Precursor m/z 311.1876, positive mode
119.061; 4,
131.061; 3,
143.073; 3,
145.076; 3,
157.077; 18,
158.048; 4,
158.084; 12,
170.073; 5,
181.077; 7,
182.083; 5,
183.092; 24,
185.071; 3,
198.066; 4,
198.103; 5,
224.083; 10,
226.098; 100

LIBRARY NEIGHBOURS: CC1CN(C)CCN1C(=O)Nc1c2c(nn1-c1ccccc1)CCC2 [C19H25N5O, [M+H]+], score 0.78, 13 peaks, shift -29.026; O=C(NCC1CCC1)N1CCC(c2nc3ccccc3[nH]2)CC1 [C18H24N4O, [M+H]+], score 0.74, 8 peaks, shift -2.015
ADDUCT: [M+H]+
CANDIDATE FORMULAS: C15H23FN4O2 (-0.6 ppm), C8H23FN10S (-2.8 ppm), C18H22N4O (+3.1 ppm), C11H19FN10 (+8.1 ppm); 22 CHNOPSFCl formulas within 10 ppm
FORMULA: C18H22N4O
FRAGMENTS: 226.098 C13H12N3O+; 183.092 C12H11N2+; 157.077 C10H9N2+
SMILES: CCN(C(=O)Nc1c2c(nn1-c1ccccc1)CCC2)C1CC1
INSTRUMENT: Bruker timsTOF Pro 2
COLLISION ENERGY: 40 eV
CCS: 175.6
